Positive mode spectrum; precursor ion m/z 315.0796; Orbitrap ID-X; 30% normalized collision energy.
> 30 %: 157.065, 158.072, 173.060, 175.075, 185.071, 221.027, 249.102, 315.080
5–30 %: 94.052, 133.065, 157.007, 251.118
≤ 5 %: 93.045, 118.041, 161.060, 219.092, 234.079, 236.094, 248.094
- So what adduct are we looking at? [M+H]+
- State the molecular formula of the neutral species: C16H14N2O3S
- Give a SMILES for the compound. COc1ccc2cc(S(=O)(=O)Nc3ccccn3)ccc2c1
- Identified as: 6-methoxy-N-(2-pyridinyl)-2-naphthalenesulfonamide
